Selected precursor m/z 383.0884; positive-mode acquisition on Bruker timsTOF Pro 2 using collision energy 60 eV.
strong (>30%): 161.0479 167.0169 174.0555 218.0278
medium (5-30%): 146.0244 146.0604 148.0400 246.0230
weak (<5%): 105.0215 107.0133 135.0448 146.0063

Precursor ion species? [M+H]+. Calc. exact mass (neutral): 382.0799. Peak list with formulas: 146.0063 C8H4NS+; 107.0133 C6H3O2+. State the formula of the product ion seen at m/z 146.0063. C8H4NS+. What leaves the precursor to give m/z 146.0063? C9H13F2NO4. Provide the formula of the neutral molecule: C17H16F2N2O4S. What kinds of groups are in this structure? amide, benzene ring, pyrrolidine, thiazole. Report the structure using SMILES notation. O=C(c1csc(-c2ccc3c(c2)OCCO3)n1)N1CCC(OC(F)F)C1. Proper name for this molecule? 4-[(3S)-3-(difluoromethoxy)pyrrolidine-1-carbonyl]-2-(2,3-dihydro-1,4-benzodioxin-6-yl)-1,3-thiazole.
